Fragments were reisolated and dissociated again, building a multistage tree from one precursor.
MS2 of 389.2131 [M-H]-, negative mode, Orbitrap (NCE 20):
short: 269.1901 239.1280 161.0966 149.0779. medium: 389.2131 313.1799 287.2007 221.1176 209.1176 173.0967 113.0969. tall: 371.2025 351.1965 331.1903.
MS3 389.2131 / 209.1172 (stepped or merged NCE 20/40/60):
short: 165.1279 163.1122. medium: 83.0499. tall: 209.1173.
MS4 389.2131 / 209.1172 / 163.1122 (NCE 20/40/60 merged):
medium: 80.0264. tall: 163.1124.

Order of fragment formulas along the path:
C20H31F2O5-, minus C8H14F2O2 gives C12H17O3-, minus CH2O2 gives C11H15O-
Provide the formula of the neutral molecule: C20H32F2O5
Which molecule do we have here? Prostan-1-oic acid, 16,16-difluoro-11-hydroxy-9,15-dioxo-, (11alpha)-
SMILES: CCCCC(F)(F)C(=O)CCC1C(O)CC(=O)C1CCCCCCC(=O)O
